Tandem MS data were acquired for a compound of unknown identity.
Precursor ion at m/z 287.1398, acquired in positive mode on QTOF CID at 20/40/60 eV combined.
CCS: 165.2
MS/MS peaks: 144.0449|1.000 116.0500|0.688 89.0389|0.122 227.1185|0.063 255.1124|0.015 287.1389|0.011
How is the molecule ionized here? [M+H]+. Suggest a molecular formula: C16H18N2O3. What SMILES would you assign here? COC(=O)C1(NC(=O)c2cccc3cc[nH]c23)CCCC1.
